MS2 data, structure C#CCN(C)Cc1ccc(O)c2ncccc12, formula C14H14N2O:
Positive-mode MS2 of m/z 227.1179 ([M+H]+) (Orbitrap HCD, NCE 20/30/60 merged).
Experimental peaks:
158.0603[100] [C10H8NO+];160.0759[86] [C10H10NO+];68.0494[38] [C4H6N+];130.0652[19] [C9H8N+];117.0572[15] [C8H7N+]
145.0523[12] [C9H7NO+];227.1185[11] [C14H15N2O+];115.0541[10];132.0808[9] [C9H10N+];142.0652[9] [C10H8N+]
103.0541[7];159.0680[6] [C10H9NO+];96.0442[5];95.0490[4];146.0601[3] [C9H8NO+]
141.0574[2] [C10H7N+]
